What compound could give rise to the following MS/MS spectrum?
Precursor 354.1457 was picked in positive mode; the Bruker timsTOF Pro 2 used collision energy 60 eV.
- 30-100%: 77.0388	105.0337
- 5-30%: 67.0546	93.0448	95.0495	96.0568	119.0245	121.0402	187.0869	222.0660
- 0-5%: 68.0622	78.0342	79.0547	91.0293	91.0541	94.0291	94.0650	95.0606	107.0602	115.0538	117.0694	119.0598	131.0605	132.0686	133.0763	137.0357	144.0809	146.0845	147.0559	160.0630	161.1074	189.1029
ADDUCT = [M+H]+
FORMULA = C19H19N3O4
SMILES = O=C(Nc1ccc(NC(=O)C2(C(=O)O)CCCC2)cn1)c1ccccc1
